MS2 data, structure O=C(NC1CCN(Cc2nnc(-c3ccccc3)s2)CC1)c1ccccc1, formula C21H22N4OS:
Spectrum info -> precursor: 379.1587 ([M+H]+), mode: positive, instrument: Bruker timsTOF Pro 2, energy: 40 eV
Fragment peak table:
[77.0389,0.05] | [105.0339,1.00] | [174.0916,0.99] | [188.1066,0.05] | [217.1340,0.29]
